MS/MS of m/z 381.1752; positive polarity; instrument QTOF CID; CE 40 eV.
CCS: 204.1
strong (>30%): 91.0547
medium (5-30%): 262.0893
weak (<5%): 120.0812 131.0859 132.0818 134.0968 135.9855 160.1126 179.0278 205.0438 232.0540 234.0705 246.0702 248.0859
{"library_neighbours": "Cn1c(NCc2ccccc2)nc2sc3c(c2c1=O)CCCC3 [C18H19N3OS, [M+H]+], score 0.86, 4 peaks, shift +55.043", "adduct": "[M+H]+", "formula": "C21H24N4OS", "precursor_ion": "C21H25N4OS+", "diagnostic_ions": "91.0547 = benzyl/tropylium", "smiles": "N#Cc1csc(C(=O)N2CCN(C3CCN(Cc4ccccc4)C3)CC2)c1"}
